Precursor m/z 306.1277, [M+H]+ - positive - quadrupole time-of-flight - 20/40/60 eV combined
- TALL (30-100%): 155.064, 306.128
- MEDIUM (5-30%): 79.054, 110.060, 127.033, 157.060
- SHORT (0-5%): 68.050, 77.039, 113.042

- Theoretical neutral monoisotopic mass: 305.1198
- Which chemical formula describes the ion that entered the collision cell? C15H20N3O2S+
- Top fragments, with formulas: 155.064 C7H11N2S+; 127.033 C5H7N2S+; 110.060 C6H8NO+; 68.050 C4H6N+
- Determine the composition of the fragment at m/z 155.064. C7H11N2S+
- Which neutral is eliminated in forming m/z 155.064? C8H9NO2
- What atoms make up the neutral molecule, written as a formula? C15H19N3O2S
- Count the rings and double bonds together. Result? 8
- Structural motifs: amide, thiazole
- Any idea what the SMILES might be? Cc1noc(C)c1CCC(=O)Nc1nc2c(s1)CCCC2
